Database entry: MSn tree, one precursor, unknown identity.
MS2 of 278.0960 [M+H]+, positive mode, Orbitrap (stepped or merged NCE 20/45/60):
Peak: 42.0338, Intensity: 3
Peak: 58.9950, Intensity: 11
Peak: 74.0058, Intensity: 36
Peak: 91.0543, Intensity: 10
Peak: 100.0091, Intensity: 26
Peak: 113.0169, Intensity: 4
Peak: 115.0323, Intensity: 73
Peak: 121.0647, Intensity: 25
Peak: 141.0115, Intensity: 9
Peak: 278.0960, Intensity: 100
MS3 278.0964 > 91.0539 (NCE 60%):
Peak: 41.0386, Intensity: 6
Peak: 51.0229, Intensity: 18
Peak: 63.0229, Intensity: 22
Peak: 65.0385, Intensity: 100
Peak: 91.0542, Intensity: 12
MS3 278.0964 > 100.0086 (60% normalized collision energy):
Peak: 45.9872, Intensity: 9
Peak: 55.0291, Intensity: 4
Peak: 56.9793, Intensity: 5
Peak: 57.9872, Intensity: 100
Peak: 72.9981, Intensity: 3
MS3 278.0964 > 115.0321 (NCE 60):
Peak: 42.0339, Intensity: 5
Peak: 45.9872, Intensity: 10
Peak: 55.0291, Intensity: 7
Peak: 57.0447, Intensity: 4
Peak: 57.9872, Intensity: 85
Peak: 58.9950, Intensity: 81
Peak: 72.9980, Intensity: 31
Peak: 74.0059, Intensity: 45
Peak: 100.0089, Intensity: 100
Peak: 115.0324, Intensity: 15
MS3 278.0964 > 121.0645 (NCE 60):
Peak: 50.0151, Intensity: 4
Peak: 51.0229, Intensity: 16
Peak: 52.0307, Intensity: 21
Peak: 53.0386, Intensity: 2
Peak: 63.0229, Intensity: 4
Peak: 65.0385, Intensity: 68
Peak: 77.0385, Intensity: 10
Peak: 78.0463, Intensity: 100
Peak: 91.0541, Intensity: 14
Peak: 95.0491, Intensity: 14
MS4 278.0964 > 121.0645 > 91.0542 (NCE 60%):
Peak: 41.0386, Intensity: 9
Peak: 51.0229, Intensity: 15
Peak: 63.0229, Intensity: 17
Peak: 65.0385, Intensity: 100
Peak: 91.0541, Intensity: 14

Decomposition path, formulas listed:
C13H16N3O2S+ -(C6H9N3O2S)-> C7H7+
C13H16N3O2S+ -(C10H12NO2)-> C3H4N2S+
C13H16N3O2S+ -(C9H9NO2)-> C4H7N2S+
C13H16N3O2S+ -(C5H7N3OS)-> C8H9O+ -(CH2O)-> C7H7+
formula	C13H15N3O2S
smiles	O(C)c1cccc(CNC(=O)c2cnc(NC)s2)c1
